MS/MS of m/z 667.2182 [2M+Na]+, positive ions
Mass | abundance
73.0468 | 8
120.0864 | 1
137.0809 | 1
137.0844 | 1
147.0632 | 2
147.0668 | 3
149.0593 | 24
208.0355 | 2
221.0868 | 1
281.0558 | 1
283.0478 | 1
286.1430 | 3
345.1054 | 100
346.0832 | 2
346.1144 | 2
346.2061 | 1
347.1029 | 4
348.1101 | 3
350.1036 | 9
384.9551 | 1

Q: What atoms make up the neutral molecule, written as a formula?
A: C16H19FN2O2S
Q: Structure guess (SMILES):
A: CC(=O)N1CSCC1C(=O)N1CCc2cc(F)ccc2C1C
Q: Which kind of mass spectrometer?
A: Bruker timsTOF Pro 2
Q: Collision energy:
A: 60 eV
Q: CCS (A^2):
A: 241.9
